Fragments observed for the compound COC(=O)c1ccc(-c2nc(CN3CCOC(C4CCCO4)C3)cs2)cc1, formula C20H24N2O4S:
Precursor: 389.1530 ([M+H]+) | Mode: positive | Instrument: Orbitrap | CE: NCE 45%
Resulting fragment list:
44.9794:3 70.9949:34 71.0490:4 97.0647:6 98.0599:2 157.1096:3 162.0549:6 232.0426:100
